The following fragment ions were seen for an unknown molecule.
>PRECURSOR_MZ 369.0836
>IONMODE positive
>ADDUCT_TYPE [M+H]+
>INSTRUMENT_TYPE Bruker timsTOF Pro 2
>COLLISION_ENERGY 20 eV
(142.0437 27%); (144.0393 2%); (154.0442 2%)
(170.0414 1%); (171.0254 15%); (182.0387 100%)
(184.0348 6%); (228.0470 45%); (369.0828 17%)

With [M+H]+ as the ion type, we get M = 369.0836 - 1.0073 = 368.0763.
Elemental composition C15H14F2N4O3S (+2.3 ppm, RDBE 10), picked from 155 formulas within 10 ppm.
Formulas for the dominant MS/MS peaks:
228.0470 C10H8F2NO3+, loss of C5H7N3S
182.0387 C7H8N3OS+, loss of C8H7F2NO2
171.0254 C8H5F2O2+, loss of C7H10N4OS
142.0437 C5H8N3S+, loss of C10H7F2NO3
Fragmentation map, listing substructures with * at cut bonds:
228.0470 *CC(=O)NC(=O)c1ccc(OC(F)F)cc1
182.0387 *C(=O)CSc1nncn1C1CC1
171.0254 *C(=O)c1ccc(OC(F)F)cc1
142.0437 *Sc1nncn1C1CC1
Solution: N-{2-[(4-cyclopropyl-4H-1,2,4-triazol-3-yl)sulfanyl]acetyl}-4-(difluoromethoxy)benzamide (C15H14F2N4O3S), SMILES O=C(CSc1nncn1C1CC1)NC(=O)c1ccc(OC(F)F)cc1.
